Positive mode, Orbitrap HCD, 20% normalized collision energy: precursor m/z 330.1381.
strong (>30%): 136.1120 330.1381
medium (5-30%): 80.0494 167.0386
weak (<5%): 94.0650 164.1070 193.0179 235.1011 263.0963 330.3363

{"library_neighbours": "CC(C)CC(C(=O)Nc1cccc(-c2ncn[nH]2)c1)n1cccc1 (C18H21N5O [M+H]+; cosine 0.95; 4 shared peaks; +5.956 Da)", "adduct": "[M+H]+", "candidate_formulas": "C16H19N5OS (-0.6 ppm), C17H25Cl2NO (-1.5 ppm), C10H22Cl2FN7 (+3.2 ppm); 22 CHNOPSFCl formulas within 5 ppm", "formula": "C16H19N5OS", "smiles": "c1ccsc1-c1nc(NC(=O)C(CC(C)C)n2cccc2)n[nH]1"}
